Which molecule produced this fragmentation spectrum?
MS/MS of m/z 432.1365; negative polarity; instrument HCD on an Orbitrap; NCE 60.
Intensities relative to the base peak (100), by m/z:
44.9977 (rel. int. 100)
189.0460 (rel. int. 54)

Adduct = [M+HCOO]-
Formula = C23H18FN3O2
Smiles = O=C(NCCOc1ccc(-c2ccc(F)cc2)nn1)c1ccc2ccccc2c1
